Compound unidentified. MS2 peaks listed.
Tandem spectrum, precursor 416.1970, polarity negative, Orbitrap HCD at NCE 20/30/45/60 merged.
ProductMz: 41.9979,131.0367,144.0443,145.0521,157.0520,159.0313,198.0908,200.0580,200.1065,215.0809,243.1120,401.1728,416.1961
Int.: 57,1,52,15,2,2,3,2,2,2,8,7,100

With [M-H]- as the ion type, we get M = 416.1970 + 1.0073 = 417.2043.
Accurate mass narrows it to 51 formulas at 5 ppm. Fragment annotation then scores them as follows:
C19H28N7O2P +0.2 ppm, 95%
C20H27F4N3O2 +0.8 ppm, 95%
C25H27N3O3 -2.3 ppm, 95%
Tied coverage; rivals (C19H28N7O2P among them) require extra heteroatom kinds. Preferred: C25H27N3O3, -2.3 ppm, RDBE 14.
Sub-formulas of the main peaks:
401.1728 C24H23N3O3-, loss of a methyl radical (CH3)
243.1120 C14H15N2O2-, loss of C11H11NO
145.0521 C9H7NO-, loss of C16H19N2O2
144.0443 C9H6NO-, loss of C16H20N2O2
41.9979 CNO-, loss of C24H26N2O2; cyanate
Substructures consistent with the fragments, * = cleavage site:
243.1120 *NC(=O)c1cn(CC(C)C)c(=O)c2ccccc12
145.0521 *c1c[nH]c2ccc(OC)cc12
144.0443 *c1c[nH]c2ccc(OC)cc12
So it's COc1ccc2[nH]cc(CCNC(=O)c3cn(CC(C)C)c(=O)c4ccccc34)c2c1, which fits C25H27N3O3.
